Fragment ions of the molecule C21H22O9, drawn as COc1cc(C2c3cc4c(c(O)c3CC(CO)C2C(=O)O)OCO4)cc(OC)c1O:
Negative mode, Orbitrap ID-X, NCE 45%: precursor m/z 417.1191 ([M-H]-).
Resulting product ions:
139.0398(100) (C7H7O3-), 343.0802(33) (C18H15O7-), 315.0857(29) (C17H15O6-), 313.1068(28) (C18H17O5-), 327.0857(21) (C18H15O6-),
124.0163(21) (C6H4O3-), 187.0396(20) (C11H7O3-), 297.0752(18) (C17H13O5-), 299.0912(18) (C17H15O5-), 325.0700(14) (C18H13O6-),
189.0550(12) (C11H9O3-), 283.0598(12) (C16H11O5-), 257.0442(12) (C14H9O5-), 138.0318(11) (C7H6O3-), 298.0827(10) (C17H14O5-),
329.1014(10) (C18H17O6-)
